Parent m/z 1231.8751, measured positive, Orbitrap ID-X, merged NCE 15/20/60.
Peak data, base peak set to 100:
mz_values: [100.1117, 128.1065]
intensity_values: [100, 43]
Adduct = [M+NH4]+
Formula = C63H111N11O12
Precursor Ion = C63H115N12O12+
Class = Peptoid-peptide hybrids
Smiles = C(C)(C)C1NC(=O)C(CC(C)C)N(C)C(=O)CN(C)C(=O)C(CC)NC(=O)C(C(O)C(C)CC=CC=C)N(C)C(=O)C(C(C)C)N(C)C(=O)C(CC(C)C)N(C)C(=O)C(CC(C)C)N(C)C(=O)C(C)NC(=O)C(C)NC(=O)C(CC(C)C)N(C)C1=O
Name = Voclosporin
